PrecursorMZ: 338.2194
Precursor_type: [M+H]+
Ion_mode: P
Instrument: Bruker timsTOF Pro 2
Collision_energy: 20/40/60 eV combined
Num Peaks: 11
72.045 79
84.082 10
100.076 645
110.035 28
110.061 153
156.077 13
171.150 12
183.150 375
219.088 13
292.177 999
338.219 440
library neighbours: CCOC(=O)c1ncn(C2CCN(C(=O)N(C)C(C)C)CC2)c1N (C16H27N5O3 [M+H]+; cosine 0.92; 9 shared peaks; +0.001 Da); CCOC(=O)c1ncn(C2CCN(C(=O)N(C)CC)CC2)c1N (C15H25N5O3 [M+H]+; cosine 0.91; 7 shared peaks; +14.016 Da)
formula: C16H27N5O3
smiles: CCOC(=O)c1ncn(C2CCN(C(=O)N(CC)CC)CC2)c1N
